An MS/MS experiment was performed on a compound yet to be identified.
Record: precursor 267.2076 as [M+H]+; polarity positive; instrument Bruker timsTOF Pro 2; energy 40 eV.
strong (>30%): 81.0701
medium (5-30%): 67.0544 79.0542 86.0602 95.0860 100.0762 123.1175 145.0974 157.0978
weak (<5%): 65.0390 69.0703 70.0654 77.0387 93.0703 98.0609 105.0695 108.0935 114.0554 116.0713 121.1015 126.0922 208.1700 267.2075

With [M+H]+ as the ion type, we get M = 267.2076 - 1.0073 = 266.2003.
How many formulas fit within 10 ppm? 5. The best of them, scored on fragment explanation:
C8H26N8S +0.8 ppm, 5%
C15H26N2O2 +3.4 ppm, 100%
C8H23FN8O +9.2 ppm, 21%
No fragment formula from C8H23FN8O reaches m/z 123.1175, yet C15H26N2O2 explains it as C9H15+.
We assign C15H26N2O2, which fits the MS/MS peaks best (+3.4 ppm; RDBE = 4).
The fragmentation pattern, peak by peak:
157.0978 C7H13N2O2+, loss of C8H14
145.0974 C6H13N2O2+, loss of C9H14
123.1175 C9H15+, loss of C6H12N2O2
100.0762 C5H10NO+, loss of C10H17NO; methylene-morpholinium
95.0860 C7H11+, loss of C8H16N2O2
86.0602 C4H8NO+, loss of C11H19NO
81.0701 C6H9+, loss of C9H18N2O2
79.0542 C6H7+, loss of C9H20N2O2
67.0544 C5H7+, loss of C10H20N2O2
The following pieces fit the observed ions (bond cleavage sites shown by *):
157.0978 *CN1CCOC(C(=O)NC)C1
145.0974 *N1CCOC(C(=O)NC)C1
123.1175 *CC1C(C)=CCCC1C
100.0762 *CN1CCOC(*)C1
Compound: CNC(=O)C1CN(CC2C(C)=CCCC2C)CCO1; Formula: C15H26N2O2
Stereo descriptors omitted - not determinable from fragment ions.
